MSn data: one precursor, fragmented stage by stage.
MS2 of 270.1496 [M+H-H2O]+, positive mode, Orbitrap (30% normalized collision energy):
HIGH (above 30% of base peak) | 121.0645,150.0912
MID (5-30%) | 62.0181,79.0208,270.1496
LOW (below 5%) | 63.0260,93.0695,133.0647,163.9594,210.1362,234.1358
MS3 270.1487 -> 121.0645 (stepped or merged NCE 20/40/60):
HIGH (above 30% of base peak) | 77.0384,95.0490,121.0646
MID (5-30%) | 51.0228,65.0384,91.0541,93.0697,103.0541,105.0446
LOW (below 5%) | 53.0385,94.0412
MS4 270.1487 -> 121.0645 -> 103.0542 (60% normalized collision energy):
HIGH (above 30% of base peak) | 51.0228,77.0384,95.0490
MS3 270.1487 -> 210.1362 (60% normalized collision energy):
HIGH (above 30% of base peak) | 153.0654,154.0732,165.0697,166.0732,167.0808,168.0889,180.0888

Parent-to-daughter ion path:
C17H20NO2+ -(C9H11NO)-> C8H9O+ -(H2O)-> C8H7+
formula	C17H21NO3
smiles	CC(NCCc1ccc(O)cc1)C(O)c1ccc(O)cc1
name	ritodrine
